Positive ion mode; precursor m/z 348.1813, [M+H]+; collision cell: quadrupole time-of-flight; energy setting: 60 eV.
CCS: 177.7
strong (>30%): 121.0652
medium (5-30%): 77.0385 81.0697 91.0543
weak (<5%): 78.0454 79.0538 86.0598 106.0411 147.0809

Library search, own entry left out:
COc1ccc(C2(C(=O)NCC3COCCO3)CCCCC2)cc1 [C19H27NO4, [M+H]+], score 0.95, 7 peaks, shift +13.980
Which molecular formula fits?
C19H25NO5
Diagnostic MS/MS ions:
77.0385 = phenyl
Title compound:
4-[1-(4-methoxyphenyl)cyclohexanecarbonyl]morpholine-2-carboxylic acid
Deduced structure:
COc1ccc(C2(C(=O)N3CCOC(C(=O)O)C3)CCCCC2)cc1
